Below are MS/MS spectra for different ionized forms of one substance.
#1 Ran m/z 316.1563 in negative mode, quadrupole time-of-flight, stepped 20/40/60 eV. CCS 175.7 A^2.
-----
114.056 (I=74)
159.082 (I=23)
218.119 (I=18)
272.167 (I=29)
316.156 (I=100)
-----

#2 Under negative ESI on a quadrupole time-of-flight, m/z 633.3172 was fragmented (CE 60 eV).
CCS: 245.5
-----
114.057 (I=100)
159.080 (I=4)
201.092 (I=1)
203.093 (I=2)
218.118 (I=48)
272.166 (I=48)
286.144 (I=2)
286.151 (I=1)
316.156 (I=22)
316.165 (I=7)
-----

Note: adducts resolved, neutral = 317.1636 from 316.1563 as [M-H]-; 317.1622 from 633.3172 as [2M-H]-.
State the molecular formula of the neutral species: C18H23NO4. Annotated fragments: from the [2M-H]- precursor, 316.156 C18H22NO4-; 272.166 C17H22NO2-; 218.118 C13H16NO2-; 159.080 C11H11O-; 114.057 C5H8NO2-. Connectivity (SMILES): COc1ccc2c(c1)CCCC2CC(=O)N1CCC(C(=O)O)C1. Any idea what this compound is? 1-[2-(6-methoxy-1,2,3,4-tetrahydronaphthalen-1-yl)acetyl]pyrrolidine-3-carboxylic acid.
